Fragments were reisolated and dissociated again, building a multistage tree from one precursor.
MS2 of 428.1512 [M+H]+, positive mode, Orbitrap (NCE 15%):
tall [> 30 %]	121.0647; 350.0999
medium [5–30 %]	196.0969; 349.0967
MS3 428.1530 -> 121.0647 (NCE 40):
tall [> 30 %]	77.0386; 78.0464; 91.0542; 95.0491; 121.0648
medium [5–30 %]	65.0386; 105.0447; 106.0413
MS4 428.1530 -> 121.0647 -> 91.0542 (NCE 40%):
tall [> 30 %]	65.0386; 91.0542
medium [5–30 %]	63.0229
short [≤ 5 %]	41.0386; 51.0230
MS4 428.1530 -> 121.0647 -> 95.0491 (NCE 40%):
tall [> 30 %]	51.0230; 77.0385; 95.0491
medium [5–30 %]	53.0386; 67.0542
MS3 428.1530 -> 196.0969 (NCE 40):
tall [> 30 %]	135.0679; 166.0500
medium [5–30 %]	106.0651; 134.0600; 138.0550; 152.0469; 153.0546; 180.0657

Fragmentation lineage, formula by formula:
C23H26NO5S+ -(C15H17NO4S)-> C8H9O+ -(CH2O)-> C7H7+
C23H26NO5S+ -(C15H17NO4S)-> C8H9O+ -(C2H2)-> C6H7O+
C23H26NO5S+ -(C13H12O2S)-> C10H14NO3+
Q: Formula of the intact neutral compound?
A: C23H25NO5S
Q: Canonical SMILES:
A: COc1ccc(CN(C(=O)Cc2cccs2)c2cc(OC)c(OC)c(OC)c2)cc1
Q: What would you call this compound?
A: VII-31
